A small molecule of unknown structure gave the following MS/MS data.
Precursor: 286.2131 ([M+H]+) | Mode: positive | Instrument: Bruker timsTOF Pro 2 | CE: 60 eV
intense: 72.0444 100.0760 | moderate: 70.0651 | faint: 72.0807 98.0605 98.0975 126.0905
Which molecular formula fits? C14H27N3O3
Proposed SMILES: C1COCCN1CC1CN(C(=O)N(CC)CC)CCO1
